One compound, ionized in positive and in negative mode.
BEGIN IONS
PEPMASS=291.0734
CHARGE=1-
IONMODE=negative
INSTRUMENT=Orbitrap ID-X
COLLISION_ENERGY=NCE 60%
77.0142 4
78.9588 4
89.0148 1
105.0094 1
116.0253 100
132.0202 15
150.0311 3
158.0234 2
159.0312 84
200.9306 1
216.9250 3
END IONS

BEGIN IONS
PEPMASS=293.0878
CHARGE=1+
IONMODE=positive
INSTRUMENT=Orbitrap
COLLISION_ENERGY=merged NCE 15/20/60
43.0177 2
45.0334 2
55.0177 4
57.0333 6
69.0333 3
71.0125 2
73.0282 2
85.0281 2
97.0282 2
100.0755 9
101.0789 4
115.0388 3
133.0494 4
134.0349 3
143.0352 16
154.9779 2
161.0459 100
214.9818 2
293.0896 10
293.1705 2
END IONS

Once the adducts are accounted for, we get 292.0807 from 291.0734 as [M-H]-, 292.0805 from 293.0878 as [M+H]+.
formula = C12H12N4O5
fragments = from the [M+H]+ precursor, 161.0459 C7H5N4O+, 143.0352 C7H3N4+, 133.0494 C5H9O4+, 57.0333 C3H5O+, 55.0177 C3H3O+
class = Pyrrolopyrimidine nucleosides and nucleotides
smiles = N#Cc1cn(C2OC(CO)C(O)C2O)c2nc[nH]c(=O)c12
name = Jaspamycin
